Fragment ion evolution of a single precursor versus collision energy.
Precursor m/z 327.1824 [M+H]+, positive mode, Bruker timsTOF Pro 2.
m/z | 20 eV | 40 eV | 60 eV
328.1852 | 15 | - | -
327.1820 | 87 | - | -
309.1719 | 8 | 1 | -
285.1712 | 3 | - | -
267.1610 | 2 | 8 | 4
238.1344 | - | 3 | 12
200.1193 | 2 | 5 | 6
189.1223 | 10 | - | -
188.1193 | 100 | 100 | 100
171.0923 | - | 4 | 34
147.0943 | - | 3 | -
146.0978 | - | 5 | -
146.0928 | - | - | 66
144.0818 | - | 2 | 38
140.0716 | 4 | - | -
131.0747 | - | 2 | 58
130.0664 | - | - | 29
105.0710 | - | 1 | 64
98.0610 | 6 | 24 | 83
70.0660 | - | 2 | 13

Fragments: 238.1344 C15H16N3+, 188.1193 C11H14N3+, 171.0923 C11H11N2+, 105.0710 C8H9+, 98.0610 C5H8NO+, 70.0660 C4H8N+
Formula: C18H22N4O2
Smiles: C1(C(=O)Nc2cc(-c3cc(C)cc(C)c3)n[nH]2)CCN(C(C)=O)C1
